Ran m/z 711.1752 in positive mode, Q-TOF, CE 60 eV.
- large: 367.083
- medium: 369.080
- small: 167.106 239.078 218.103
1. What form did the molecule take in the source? [2M+Na]+
2. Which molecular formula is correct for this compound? C18H17ClN2O3
